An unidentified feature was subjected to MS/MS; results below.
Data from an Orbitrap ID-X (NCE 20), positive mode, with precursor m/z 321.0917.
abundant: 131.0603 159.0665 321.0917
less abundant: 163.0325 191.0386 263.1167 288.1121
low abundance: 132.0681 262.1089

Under [M+H]+, neutral M equals 321.0917 - 1.0073 = 320.0844 Da.
41 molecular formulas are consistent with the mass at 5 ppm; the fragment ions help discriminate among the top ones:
C16H12N6S 0.0 ppm, 100%
C10H11F3N6O3 -0.2 ppm, 90%
C13H13FN6OS -3.5 ppm, 90%
C7H12F4N6O4 -3.7 ppm, 90%
Formula C16H12N6S matches the most product ion signal (0.0 ppm, 14 rings plus double bonds).
Breaking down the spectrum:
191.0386 C8H7N4S+, loss of C8H6N2
163.0325 C8H7N2S+, loss of C8H6N4
159.0665 C8H7N4+, loss of C8H6N2S
131.0603 C8H7N2+, loss of C8H6N4S
Annotation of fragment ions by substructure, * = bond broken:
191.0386 *Sc1n[nH]c2nc3ccccc3n12
163.0325 *SCc1nc2ccccc2[nH]1
159.0665 *c1n[nH]c2nc3ccccc3n12
131.0603 *Cc1nc2ccccc2[nH]1
The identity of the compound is c12nc3ccccc3n1c(SCc1nc3ccccc3[nH]1)n[nH]2, formula C16H12N6S.
Isomers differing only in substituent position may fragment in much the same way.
